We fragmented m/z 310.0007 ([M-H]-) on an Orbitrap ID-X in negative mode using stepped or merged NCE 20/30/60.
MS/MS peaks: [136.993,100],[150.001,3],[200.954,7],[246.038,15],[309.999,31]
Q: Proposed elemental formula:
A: C13H10FNO3S2
Q: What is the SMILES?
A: N1(Cc2cccc(F)c2)c2ccsc2C(=O)CS1(=O)=O
